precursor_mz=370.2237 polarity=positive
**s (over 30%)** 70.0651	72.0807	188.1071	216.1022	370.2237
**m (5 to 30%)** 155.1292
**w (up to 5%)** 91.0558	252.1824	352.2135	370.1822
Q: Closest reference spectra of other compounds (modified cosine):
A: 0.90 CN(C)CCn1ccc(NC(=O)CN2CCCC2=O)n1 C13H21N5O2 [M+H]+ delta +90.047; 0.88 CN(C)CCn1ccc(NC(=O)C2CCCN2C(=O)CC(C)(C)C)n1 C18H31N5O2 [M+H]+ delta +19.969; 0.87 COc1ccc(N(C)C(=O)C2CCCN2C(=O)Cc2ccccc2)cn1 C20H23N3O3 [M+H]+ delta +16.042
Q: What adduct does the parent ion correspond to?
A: [M+H]+
Q: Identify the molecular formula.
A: C20H27N5O2
Q: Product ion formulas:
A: 216.1022 C13H14NO2+; 188.1071 C12H14NO+; 155.1292 C7H15N4+; 72.0807 C4H10N+; 70.0651 C4H8N+
Q: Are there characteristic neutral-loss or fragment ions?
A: 70.0651 = pyrrolinium (proline/pyrrolidine immonium)
Q: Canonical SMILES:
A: CN(C)CCn1ccc(NC(=O)C2CCCN2C(=O)Cc2ccccc2)n1
Q: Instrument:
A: Orbitrap ID-X
Q: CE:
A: 20% (normalized)
